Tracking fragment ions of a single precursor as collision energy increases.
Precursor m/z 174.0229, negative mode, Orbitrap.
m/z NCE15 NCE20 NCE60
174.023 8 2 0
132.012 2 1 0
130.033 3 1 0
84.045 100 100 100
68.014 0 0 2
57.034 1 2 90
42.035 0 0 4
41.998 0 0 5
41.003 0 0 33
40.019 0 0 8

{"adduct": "[M-H]-", "fragments": "84.045 C4H6NO-, 57.034 C3H5O-, 41.003 C2HO-", "formula": "C6H9NO3S", "class": "Carboxylic acids and derivatives / Amino acids, peptides, and analogues", "smiles": "CC(=O)N1CSCC1C(=O)O"}
